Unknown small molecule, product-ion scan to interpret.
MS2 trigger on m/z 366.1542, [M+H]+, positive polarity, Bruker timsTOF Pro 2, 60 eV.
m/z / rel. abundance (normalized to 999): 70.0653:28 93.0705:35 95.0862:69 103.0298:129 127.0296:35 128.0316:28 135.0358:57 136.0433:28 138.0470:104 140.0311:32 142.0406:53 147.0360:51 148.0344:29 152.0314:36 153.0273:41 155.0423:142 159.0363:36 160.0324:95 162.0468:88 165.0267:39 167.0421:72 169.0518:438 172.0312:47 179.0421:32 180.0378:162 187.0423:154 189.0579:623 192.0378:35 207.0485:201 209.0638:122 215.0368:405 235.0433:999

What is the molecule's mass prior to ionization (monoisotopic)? 365.1463. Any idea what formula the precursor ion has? C17H19F3N5O+. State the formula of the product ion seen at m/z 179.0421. C9H5F2N2+. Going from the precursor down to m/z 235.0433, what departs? C7H14FN. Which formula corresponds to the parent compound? C17H18F3N5O. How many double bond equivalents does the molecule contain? 10. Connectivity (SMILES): O=C(Nc1ccn(-c2ncccc2C(F)(F)F)n1)N1CCCC1C1CC1.
